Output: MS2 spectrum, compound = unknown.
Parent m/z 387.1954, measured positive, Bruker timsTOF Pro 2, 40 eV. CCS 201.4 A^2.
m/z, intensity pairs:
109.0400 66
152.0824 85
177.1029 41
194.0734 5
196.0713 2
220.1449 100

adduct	[M+H]+
neutral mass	386.1873
precursor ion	C21H28ClN4O+
formula	C21H27ClN4O
smiles	Cc1c(C(=O)NCCN2CCc3c(Cl)cccc3C2)cnn1C1CCCC1
